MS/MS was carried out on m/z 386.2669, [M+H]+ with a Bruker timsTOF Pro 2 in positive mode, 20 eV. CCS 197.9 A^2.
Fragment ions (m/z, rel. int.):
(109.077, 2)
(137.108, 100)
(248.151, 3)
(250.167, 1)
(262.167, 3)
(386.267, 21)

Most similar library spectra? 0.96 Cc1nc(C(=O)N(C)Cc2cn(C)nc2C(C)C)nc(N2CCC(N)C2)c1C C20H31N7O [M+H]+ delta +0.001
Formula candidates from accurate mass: C20H31N7O (+1.6 ppm), C19H36ClN5O (-3.2 ppm), C15H31F4N7 (+5.0 ppm); 27 CHNOPSFCl formulas within 10 ppm
Identify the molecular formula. C20H31N7O
Deduce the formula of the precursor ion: C20H32N7O+
Sum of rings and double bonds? 9
Connectivity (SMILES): CCc1c(CNC2CCN(c3nc(C(=O)NC)nc(C)c3C)C2)cnn1CC
